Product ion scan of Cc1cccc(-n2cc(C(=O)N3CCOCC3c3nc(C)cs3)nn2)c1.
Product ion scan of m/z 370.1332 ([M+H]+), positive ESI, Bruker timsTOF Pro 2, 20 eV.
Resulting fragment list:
142.033 97
158.061 302
160.076 129
201.103 108
229.109 752
243.113 103
257.075 999
370.134 709
